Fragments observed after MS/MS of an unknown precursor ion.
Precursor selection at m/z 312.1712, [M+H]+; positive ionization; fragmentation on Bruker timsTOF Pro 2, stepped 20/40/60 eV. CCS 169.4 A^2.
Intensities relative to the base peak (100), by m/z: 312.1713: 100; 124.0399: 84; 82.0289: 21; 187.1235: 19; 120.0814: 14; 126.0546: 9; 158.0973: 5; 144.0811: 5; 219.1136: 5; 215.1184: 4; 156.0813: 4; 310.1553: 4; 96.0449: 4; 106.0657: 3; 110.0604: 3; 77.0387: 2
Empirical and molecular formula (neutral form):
C18H21N3O2
Structure, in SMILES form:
Cc1nc(C(=O)N2CC3CN(c4ccccc4)CC3C2)c(C)o1
Annotated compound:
2,5-dimethyl-4-{5-phenyl-octahydropyrrolo[3,4-c]pyrrole-2-carbonyl}-1,3-oxazole
